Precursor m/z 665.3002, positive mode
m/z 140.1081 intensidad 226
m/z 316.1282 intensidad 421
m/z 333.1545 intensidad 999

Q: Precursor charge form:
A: [2M+H]+
Q: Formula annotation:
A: C14H19F3N4O2
Q: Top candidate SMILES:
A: c1(C)c(C(F)(F)F)n[nH]c1C(=O)N1CCCC(CC(N)=O)CC1
Q: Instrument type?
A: Bruker timsTOF Pro 2
Q: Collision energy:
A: 40 eV
Q: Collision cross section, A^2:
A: 233.2
